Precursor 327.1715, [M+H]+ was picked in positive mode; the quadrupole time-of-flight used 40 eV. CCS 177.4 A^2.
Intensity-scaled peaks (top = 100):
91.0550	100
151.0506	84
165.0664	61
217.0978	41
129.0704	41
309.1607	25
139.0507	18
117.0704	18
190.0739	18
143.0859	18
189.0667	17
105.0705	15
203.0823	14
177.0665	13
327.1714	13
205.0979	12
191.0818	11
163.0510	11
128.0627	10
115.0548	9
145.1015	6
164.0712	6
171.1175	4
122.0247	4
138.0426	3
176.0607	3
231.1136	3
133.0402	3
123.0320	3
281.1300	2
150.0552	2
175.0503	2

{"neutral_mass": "326.1630", "precursor_ion": "C19H23N2O3+", "formula": "C19H22N2O3", "rdbe": "10", "smiles": "O=C(O)c1ccc(N2CCCC(CO)(Cc3ccccc3)C2)nc1"}
